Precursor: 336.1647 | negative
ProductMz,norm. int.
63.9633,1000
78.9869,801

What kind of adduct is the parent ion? [M-H]-. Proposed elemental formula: C18H27NO3S. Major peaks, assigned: 78.9869 CH3O2S-, 63.9633 O2S-. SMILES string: CC1CC(C(=O)Nc2ccccc2CS(C)(=O)=O)CC(C)(C)C1. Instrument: Bruker timsTOF Pro 2. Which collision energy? 60 eV. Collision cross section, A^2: 184.9.
